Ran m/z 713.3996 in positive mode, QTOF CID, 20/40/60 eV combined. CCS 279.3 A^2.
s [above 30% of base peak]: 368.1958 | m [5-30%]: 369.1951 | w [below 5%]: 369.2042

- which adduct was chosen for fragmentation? [2M+Na]+
- Neutral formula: C19H27N3O3
